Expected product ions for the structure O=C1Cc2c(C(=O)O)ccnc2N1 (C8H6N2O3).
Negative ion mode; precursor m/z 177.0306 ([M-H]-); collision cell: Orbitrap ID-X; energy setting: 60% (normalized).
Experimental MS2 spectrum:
above 30% of base peak	133.040 / 90.034 / 106.029
5-30%	41.998 / 91.030 / 50.003 / 64.019 / 132.032 / 41.014 / 103.030
below 5%	78.034
